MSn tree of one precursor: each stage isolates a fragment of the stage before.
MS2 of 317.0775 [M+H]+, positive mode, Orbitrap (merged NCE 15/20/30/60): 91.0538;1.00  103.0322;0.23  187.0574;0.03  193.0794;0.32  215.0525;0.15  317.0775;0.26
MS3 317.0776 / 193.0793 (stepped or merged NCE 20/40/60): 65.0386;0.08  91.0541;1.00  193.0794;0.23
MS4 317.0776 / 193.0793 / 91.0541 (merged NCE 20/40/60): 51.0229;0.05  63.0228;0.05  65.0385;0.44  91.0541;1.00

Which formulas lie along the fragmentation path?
C16H17N2OS2+, minus C6H4OS gives C10H13N2S+, minus C3H6N2S gives C7H7+
- Molecular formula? C16H16N2OS2
- Elucidated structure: O=C(Cc1cccs1)N1CCN=C1SCc1ccccc1
